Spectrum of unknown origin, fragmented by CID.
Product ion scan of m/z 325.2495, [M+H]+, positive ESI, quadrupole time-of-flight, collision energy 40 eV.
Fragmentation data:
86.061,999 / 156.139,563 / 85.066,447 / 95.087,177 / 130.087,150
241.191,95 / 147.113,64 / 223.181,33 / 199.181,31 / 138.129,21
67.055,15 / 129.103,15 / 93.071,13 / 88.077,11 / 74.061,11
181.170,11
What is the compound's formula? C18H32N2O3. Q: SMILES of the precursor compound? CC(=O)N1CCN(CCOC2CCCCO2)CC12CCCCC2.
